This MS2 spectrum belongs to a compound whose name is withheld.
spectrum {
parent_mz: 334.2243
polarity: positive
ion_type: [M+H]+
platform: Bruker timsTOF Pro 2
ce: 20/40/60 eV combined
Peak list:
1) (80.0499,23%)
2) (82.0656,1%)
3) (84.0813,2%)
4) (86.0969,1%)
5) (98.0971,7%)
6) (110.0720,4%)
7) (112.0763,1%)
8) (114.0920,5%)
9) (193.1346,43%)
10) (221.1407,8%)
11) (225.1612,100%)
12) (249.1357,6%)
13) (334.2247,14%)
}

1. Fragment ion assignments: 225.1612 C12H21N2O2+; 221.1407 C11H17N4O+; 193.1346 C11H17N2O+; 98.0971 C6H12N+; 80.0499 C5H6N+
2. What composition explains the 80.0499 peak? C5H6N+
3. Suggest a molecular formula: C17H27N5O2
4. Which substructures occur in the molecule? amide, methoxy, tertiary amine, piperidine, pyrrolidine
5. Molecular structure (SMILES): COC1CC(c2nnc3n2CCC3)N(CC(=O)N2CCCCC2)C1
